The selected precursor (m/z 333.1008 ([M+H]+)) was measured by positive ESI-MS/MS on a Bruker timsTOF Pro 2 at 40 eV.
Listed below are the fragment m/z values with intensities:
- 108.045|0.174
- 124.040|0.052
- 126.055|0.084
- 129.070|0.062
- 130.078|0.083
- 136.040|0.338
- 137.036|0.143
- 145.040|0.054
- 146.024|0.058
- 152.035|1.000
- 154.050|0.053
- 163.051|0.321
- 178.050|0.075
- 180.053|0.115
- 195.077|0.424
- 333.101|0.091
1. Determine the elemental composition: C17H17ClN2O3
2. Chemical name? 4-methoxy-6-oxo-N-[(1r,3r)-3-(3-chlorophenyl)cyclobutyl]-1,6-dihydropyridine-3-carboxamide
3. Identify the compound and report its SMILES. O=c1cc(OC)c(C(=O)NC2CC(c3cccc(Cl)c3)C2)c[nH]1
